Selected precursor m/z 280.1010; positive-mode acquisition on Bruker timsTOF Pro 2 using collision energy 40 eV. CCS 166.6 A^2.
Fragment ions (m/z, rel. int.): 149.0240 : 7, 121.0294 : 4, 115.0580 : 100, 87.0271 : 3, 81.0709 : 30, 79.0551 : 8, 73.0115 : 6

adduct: [M+H]+
neutral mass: 279.0929
precursor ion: C14H18NO3S+
fragments: 115.0580 C6H11S+; 81.0709 C6H9+; 79.0551 C6H7+
formula: C14H17NO3S
rdbe: 7
groups: carboxylic acid; amide; thioether; benzene ring
smiles: CC1(CNC(=O)c2cccc(C(=O)O)c2)CCCS1
